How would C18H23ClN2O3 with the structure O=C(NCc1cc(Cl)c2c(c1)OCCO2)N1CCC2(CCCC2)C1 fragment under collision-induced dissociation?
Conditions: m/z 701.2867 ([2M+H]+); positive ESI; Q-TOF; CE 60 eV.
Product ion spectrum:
m/z: 109.1017; Int: 42 C8H13+ / m/z: 126.1283; Int: 125 C8H16N+ / m/z: 152.1078; Int: 1000 C9H14NO+ / m/z: 181.1339; Int: 44 C10H17N2O+ / m/z: 183.0216; Int: 708 C9H8ClO2+ / m/z: 351.1471; Int: 237 C18H24ClN2O3+
CCS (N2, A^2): 260.7
